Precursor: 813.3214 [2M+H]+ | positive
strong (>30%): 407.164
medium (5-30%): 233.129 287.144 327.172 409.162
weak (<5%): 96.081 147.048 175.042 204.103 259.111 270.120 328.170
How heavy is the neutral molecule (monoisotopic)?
406.1562
Suggest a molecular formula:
C20H26N2O5S
Interpreted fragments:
327.172 C19H23N2O3+, 233.129 C13H17N2O2+, 175.042 C7H11O3S+
Substructure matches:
amide; lactam; sulfone; benzene ring; piperidine
Enter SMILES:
CS(=O)(=O)CC1(CC(=O)N2CCC3(CC2)CNC(=O)c2ccccc2O3)CC1
Instrument:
Bruker timsTOF Pro 2
CE:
20/40/60 eV combined
Collision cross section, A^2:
267.7
